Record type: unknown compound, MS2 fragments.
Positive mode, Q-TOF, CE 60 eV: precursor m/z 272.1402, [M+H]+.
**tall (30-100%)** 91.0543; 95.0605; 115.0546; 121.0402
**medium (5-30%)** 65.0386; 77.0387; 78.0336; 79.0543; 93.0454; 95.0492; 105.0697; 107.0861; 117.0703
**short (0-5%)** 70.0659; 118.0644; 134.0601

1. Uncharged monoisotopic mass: 271.1321
2. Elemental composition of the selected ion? C15H18N3O2+
3. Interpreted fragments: 121.0402 C6H5N2O+; 115.0546 C9H7+; 95.0605 C5H7N2+; 91.0543 C7H7+; 79.0543 C6H7+
4. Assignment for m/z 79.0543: C6H7+
5. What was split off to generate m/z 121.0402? C9H13NO
6. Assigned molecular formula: C15H17N3O2
7. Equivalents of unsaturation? 9
8. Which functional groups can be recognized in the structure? urea; pyridine; pyrrolidine; furan
9. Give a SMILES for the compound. Cc1ccc(C2CCCN2C(=O)Nc2ccncc2)o1
10. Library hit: 2-(5-methylfuran-2-yl)-N-(pyridin-4-yl)pyrrolidine-1-carboxamide
